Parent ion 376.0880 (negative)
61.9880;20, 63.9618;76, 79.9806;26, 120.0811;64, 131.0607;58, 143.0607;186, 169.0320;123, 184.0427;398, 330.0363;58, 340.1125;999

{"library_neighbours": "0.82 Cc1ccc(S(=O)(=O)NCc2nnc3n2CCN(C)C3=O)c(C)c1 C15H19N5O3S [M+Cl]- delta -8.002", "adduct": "[M+Cl]-", "formula": "C18H19N3O2S", "fragments": "184.0427 C8H10NO2S-, 169.0320 C8H9O2S-, 143.0607 C9H7N2-, 131.0607 C8H7N2-, 63.9618 O2S-", "smiles": "Cc1ccc(C)c(S(=O)(=O)N2CC(c3nc4ccccc4[nH]3)C2)c1", "instrument": "Orbitrap ID-X", "collision_energy": "NCE 15/20/60 merged"}
